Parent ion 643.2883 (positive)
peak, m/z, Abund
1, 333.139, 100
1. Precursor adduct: [2M+Na]+
2. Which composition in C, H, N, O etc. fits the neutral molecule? C16H20F2N2O2
3. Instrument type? Bruker timsTOF Pro 2
4. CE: 20 eV
5. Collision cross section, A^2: 242.7
